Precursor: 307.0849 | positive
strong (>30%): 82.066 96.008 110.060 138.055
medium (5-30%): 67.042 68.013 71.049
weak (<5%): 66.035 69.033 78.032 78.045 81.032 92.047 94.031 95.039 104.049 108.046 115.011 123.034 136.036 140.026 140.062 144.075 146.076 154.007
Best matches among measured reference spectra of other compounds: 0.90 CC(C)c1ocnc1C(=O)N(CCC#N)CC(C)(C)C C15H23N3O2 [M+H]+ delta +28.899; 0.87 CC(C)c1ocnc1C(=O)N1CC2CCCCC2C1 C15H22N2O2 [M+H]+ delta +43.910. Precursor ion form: [M+H]+. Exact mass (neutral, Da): 306.0771. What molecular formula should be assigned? C15H15ClN2O3. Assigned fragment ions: 154.007 C7H5ClNO+; 138.055 C7H8NO2+; 110.060 C6H8NO+; 96.008 C4H2NO2+; 82.066 C5H8N+; 78.045 C6H6+; 68.013 C3H2NO+; 67.042 C4H5N+. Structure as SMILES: CC(C)c1ocnc1C(=O)N1CCOc2c(Cl)cccc21. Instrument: Bruker timsTOF Pro 2. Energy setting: 60 eV. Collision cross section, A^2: 163.2.
